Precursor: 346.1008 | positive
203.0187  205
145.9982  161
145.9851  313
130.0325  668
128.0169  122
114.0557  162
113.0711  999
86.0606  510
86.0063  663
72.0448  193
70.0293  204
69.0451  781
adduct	[M+H]+
candidate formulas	C12H19N5O3S2 (+1.7 ppm), C17H13F6N (-4.9 ppm), C10H18F2N3O6P (+9.8 ppm); 84 CHNOPSFCl formulas within 10 ppm
formula	C12H19N5O3S2
fragments	145.9851 C3H4N3S2+; 114.0557 C5H8NO2+; 113.0711 C5H9N2O+; 86.0606 C4H8NO+; 86.0063 C3H4NS+; 72.0448 C3H6NO+; 70.0293 C3H4NO+; 69.0451 C3H5N2+
smiles	CCNC(=O)NC(=O)C(C)Sc1nnc(N2CCOCC2)s1
instrument	Bruker timsTOF Pro 2
collision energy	60 eV
ccs	181.1
